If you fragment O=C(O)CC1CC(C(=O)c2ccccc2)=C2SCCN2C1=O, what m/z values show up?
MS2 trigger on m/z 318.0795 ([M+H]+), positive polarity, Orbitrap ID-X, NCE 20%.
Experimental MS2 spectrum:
105.0334(85%);196.0427(100%);218.0635(5%);272.0740(3%);300.0688(31%);318.0794(47%)
